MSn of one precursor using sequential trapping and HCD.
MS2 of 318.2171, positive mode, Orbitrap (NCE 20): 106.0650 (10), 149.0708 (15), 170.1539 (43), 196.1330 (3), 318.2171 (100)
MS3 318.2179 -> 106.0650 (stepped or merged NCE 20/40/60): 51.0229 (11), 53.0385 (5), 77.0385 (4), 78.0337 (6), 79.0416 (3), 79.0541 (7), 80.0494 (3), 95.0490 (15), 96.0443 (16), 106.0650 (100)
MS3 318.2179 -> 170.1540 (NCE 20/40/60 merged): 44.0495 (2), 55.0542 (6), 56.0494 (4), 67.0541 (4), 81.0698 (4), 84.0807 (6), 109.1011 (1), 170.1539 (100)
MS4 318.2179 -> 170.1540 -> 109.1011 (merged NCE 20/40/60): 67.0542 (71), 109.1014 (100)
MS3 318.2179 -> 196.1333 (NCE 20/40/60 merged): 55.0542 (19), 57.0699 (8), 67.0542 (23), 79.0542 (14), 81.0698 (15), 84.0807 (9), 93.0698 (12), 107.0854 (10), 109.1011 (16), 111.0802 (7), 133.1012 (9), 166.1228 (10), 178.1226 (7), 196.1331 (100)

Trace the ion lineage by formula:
C18H28N3O2+ -(C11H20N2O2)-> C7H8N+
C18H28N3O2+ -(C8H8N2O)-> C10H20NO+ -(C2H7NO)-> C8H13+
C18H28N3O2+ -(C7H10N2)-> C11H18NO2+
Question: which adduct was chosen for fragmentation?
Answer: [M+H]+
Question: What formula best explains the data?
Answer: C18H27N3O2
Question: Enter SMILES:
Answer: C(Cc1cccnc1)NC(=O)N1CCC(C2CCOCC2)CC1
